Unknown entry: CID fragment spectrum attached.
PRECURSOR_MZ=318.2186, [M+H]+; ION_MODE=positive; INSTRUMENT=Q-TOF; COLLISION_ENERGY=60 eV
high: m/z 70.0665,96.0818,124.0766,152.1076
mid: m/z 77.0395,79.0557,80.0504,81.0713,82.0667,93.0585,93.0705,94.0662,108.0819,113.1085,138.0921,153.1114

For [M+H]+ the neutral molecule weighs 318.2186 - 1.0073 = 317.2113.
Accurate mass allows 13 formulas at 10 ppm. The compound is C18H27N3O2 (+3.1 ppm, 7 rings plus double bonds).
Fragment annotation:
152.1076 C9H14NO+, loss of C9H14N2O
124.0766 C7H10NO+, loss of C11H18N2O
113.1085 C6H13N2+, loss of C12H15NO2
96.0818 C6H10N+, loss of C12H18N2O2
70.0665 C4H8N+, loss of C14H20N2O2
Fragment-to-structure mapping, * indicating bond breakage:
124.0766 *c1noc2c1CCCC2
113.1085 *CN1CCC(N*)CC1
96.0818 *CN1CCC(*)CC1
Top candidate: N-{1-[(4,5,6,7-tetrahydro-1,2-benzoxazol-3-yl)methyl]piperidin-4-yl}cyclobutanecarboxamide, C18H27N3O2, SMILES O=C(NC1CCN(Cc2noc3c2CCCC3)CC1)C1CCC1
